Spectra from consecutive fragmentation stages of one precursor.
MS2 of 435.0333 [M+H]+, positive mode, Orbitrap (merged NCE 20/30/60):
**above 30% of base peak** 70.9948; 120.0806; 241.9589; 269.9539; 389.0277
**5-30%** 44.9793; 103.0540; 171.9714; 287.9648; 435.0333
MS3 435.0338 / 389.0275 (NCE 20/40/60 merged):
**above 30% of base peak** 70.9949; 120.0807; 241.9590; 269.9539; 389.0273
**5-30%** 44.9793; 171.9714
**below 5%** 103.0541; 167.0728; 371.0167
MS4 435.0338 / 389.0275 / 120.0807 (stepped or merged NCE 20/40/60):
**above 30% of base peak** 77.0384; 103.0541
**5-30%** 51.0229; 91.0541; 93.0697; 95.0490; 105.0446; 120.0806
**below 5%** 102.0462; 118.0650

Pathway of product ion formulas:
C20H17Cl2N2O3S+, minus CH2O2 gives C19H15Cl2N2OS+, minus C11H5Cl2NOS gives C8H10N+
- Deduce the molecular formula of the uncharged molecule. C20H16Cl2N2O3S
- Please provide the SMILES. O=C(Cc1csc(-c2c(Cl)cccc2Cl)n1)NC(Cc1ccccc1)C(=O)O
